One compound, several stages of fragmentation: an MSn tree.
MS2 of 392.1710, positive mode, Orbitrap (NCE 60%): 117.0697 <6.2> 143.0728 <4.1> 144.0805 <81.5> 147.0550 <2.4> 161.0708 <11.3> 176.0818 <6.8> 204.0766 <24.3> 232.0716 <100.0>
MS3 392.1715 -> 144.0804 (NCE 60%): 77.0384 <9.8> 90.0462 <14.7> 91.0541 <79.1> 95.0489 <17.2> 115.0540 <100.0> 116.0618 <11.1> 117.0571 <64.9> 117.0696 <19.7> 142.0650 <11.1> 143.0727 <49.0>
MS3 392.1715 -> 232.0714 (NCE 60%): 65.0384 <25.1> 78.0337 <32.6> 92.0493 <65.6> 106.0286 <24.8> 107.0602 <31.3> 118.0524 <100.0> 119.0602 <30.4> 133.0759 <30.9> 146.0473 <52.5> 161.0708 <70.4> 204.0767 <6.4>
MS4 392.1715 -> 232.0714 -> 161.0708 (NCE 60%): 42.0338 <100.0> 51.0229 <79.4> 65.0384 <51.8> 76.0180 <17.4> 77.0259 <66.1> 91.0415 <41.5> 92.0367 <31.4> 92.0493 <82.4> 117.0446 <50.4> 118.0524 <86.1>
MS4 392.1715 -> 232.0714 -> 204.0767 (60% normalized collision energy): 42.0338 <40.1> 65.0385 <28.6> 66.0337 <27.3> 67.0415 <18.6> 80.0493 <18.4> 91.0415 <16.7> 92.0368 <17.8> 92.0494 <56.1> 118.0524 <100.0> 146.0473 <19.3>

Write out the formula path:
C21H22N5O3+ -(C11H12N4O3)-> C10H10N+
C21H22N5O3+ -(C10H12N2)-> C11H10N3O3+ -(CO)-> C10H10N3O2+
{"adduct": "[M+H]+", "formula": "C21H21N5O3", "smiles": "Cc1cc(C(=O)NCCc2c[nH]c3ccccc23)c2c(=O)n(C)c(=O)n(C)c2n1", "name": "N-[2-(1H-INDOL-3-YL)ETHYL]-1,3,7-TRIMETHYL-2,4-DIOXO-1H,2H,3H,4H-PYRIDO[2,3-D]PYRIMIDINE-5-CARBOXAMIDE"}
